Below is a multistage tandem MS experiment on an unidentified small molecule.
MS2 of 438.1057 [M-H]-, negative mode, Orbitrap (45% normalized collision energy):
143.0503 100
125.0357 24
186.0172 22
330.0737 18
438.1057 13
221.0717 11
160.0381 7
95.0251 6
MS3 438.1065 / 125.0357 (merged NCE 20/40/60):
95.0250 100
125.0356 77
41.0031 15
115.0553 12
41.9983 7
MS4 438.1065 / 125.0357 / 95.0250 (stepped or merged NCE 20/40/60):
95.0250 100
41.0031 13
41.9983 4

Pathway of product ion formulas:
C23H15F3N3O3-, minus C18H10F3NO gives C5H5N2O2-, minus CH2O gives C4H3N2O-
{"formula": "C23H16F3N3O3", "smiles": "O=C(Nc1cccc(C(F)(F)F)c1)c1cccc2cc(Oc3cc(CO)ncn3)ccc12"}
